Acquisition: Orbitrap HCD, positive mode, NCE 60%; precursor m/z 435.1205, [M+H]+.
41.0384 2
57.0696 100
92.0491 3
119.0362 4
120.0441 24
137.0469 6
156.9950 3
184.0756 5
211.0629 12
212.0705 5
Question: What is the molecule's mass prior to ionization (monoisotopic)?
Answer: 434.1148
Question: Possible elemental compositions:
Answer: C16H15F5N6O3 (+1.5 ppm), C16H18N8O5S (+2.6 ppm), C20H22N2O7S (-3.6 ppm); 138 CHNOPSFCl formulas within 5 ppm
Question: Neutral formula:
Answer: C20H22N2O7S
Question: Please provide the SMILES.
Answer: CC(C)(C)C(=O)Oc1ccc(S(=O)(=O)Nc2ccccc2C(=O)NCC(=O)O)cc1
Question: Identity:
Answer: Sivelestat
